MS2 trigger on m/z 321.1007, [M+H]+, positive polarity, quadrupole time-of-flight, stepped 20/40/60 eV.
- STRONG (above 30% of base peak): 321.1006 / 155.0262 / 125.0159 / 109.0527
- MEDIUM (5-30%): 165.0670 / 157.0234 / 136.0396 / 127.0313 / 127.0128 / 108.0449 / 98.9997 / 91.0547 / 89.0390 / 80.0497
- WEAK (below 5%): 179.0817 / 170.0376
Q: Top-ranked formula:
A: C16H17ClN2O3
Q: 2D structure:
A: COc1ccc(Cl)cc1CN(C)C(=O)c1ccn(C)c(=O)c1
